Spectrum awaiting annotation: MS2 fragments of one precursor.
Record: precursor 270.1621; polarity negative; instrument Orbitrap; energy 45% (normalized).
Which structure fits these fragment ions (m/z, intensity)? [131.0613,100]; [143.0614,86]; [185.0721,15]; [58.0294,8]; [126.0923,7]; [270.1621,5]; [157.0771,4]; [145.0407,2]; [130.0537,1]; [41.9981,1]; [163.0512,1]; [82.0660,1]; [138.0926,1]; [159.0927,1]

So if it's [M-H]-, the molecule itself is 270.1621 + 1.0073 = 271.1694 Da.
Candidate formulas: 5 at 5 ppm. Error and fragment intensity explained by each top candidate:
C13H22FN3O2 -0.8 ppm, 8%
C14H26NO2P -2.7 ppm, 8%
C16H21N3O +3.4 ppm, 100%
Most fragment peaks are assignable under C16H21N3O, so it is kept (+3.4 ppm, RDBE 8).
Annotated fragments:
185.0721 C11H9N2O-, loss of C5H11N
157.0771 C10H9N2-, loss of C6H11NO
143.0614 C9H7N2-, loss of C7H13NO
131.0613 C8H7N2-, loss of C8H13NO
126.0923 C7H12NO-, loss of C9H8N2
58.0294 C2H4NO-, loss of C14H16N2
Substructures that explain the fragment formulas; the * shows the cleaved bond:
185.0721 *C(=O)CCCc1nc2ccccc2[nH]1
157.0771 *CCCc1nc2ccccc2[nH]1
143.0614 *CCc1nc2ccccc2[nH]1
131.0613 *Cc1nc2ccccc2[nH]1
Spectrum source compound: O=C(CCCc1nc2ccccc2[nH]1)NC1CCCC1, C16H21N3O.
